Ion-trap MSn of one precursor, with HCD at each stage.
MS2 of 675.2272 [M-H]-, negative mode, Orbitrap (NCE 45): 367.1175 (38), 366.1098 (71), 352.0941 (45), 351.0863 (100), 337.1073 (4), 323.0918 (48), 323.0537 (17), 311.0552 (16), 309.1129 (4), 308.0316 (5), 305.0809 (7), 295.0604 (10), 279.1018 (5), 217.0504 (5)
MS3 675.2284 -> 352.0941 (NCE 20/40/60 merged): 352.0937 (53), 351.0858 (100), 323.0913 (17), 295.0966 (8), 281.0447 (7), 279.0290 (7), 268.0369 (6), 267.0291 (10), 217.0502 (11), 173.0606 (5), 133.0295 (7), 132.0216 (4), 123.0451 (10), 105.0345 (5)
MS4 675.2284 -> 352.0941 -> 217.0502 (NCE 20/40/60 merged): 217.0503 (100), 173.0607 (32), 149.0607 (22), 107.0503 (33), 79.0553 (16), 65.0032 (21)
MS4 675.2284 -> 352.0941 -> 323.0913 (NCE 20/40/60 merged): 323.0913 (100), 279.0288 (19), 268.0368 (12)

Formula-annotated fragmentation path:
C33H39O15- -(C13H23O9)-> C20H16O6- -(CHO)-> C19H15O5-
Q: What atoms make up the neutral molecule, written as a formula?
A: C33H40O15
Q: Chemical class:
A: Phenylpropanoids and polyketides > Flavonoids > Flavonoid glycosides
Q: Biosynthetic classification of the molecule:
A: Shikimates and Phenylpropanoids > Flavonoids
Q: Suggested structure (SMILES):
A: C1(CO)OC(OC2C(Oc3c(-c4ccc(OC)cc4)oc4c(CC=C(C)C)c(O)cc(O)c4c3=O)OC(C)C(O)C2O)C(O)C(O)C1O
Q: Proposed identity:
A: Sagittatoside A
